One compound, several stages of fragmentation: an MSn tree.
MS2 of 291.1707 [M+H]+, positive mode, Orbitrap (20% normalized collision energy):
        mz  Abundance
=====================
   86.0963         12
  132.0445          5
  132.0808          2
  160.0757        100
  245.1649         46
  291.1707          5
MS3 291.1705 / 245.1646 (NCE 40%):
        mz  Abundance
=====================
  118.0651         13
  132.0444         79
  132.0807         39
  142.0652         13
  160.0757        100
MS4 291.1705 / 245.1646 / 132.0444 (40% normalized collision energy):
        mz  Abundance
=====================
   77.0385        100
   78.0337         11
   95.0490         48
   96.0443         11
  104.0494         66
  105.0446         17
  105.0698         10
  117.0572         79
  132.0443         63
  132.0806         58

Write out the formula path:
C16H23N2O3+, minus CH2O2 gives C15H21N2O+, minus C7H15N gives C8H6NO+
Q: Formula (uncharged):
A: C16H22N2O3
Q: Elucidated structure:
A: CCC(C)C(NC(=O)N1CCCc2ccccc21)C(=O)O
